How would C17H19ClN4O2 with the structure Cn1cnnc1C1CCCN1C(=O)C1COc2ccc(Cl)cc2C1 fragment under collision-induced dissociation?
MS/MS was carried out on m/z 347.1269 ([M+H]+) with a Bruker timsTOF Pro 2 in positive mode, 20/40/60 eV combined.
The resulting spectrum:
347.1278[100]
264.0789[4]
167.0262[10]
153.1140[16]
139.0313[9]
136.0872[6]
132.0572[6]
103.0545[10]
84.0558[81]
70.0654[61]
